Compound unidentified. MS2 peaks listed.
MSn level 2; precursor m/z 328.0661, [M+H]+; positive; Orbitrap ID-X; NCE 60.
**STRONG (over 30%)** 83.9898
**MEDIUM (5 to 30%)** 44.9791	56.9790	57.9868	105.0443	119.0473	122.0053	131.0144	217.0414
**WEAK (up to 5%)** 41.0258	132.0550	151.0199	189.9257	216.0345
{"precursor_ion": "C15H11FN5OS+", "formula": "C15H10FN5OS", "smiles": "Fc1ccc(OCc2nnc3sc(-c4cccnc4)nn23)cc1"}
